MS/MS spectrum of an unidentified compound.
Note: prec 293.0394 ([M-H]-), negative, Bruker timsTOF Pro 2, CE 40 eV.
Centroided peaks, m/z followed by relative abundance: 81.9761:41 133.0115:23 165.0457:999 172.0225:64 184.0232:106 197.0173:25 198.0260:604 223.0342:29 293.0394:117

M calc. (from [M-H]-): 293.0394 + 1.0073 = 294.0467 Da
Taking C16H10N2O2S from the 64 candidates at 10 ppm (+1.3 ppm error, RDBE 13).
Consistent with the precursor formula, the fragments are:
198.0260 C11H6N2S-, loss of C5H3O2
184.0232 C11H6NS-, loss of C5H3NO2
172.0225 C10H6NS-, loss of C6H3NO2
Verdict: N#Cc1cc(-c2ccccc2)sc1NC(=O)c1ccco1 (formula C16H10N2O2S).
